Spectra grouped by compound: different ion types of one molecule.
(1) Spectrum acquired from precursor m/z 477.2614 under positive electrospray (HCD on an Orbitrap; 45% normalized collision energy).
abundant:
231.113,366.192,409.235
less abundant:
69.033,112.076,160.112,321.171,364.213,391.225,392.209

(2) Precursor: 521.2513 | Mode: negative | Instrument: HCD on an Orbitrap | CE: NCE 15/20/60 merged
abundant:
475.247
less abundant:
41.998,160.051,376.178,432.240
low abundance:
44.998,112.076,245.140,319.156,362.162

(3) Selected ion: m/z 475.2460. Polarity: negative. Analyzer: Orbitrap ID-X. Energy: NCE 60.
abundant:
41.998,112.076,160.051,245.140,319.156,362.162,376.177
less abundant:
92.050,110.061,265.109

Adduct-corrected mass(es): 476.2541 from 477.2614 as [M+H]+; 476.2531 from 521.2513 as [M+HCOO]-; 476.2533 from 475.2460 as [M-H]-.
Formula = C26H32N6O3
Fragments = from the [M+H]+ precursor, 409.235 C22H29N6O2+; 366.192 C20H24N5O2+; 364.213 C21H26N5O+; 231.113 C13H15N2O2+; 69.033 C4H5O+
Smiles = NC(=O)C1CCCN(c2ccc(C(=O)Nc3ccc(N4CCN(C(=O)C5CC5)CC4)nc3)cc2)C1
